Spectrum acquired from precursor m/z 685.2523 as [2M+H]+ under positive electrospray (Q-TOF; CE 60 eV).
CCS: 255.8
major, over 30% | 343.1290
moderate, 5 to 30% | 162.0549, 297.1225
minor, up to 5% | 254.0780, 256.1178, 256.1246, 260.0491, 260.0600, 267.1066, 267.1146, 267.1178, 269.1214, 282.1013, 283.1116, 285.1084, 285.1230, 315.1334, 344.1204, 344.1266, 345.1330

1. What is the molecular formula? C18H18N2O5
2. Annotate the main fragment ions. 343.1290 C18H19N2O5+; 297.1225 C17H17N2O3+; 162.0549 C9H8NO2+
3. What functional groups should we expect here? carboxylic acid, amide, benzene ring, pyridine
4. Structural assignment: CN(C(=O)c1cc(C2CC2)[nH]c(=O)c1)c1ccc(OCC(=O)O)cc1
